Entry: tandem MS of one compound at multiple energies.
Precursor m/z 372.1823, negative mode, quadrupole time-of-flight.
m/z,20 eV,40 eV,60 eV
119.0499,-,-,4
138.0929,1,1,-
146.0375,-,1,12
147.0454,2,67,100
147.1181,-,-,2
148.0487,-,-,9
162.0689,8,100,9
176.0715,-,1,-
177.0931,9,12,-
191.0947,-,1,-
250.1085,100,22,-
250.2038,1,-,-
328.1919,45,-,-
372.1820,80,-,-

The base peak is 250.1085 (C13H16NO4-) when the collision energy is low and 147.0454 (C9H7O2-) when it is high.
Precursor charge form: [M-H]-
What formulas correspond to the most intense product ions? 328.1919 C20H26NO3-, 250.1085 C13H16NO4-, 177.0931 C11H13O2-, 162.0689 C10H10O2-, 147.0454 C9H7O2-, 146.0375 C9H6O2-
What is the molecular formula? C21H27NO5
Inferred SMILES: COc1cc2c(cc1OC)C(CC(=O)O)N(C(=O)CC1C=CCCC1)CC2
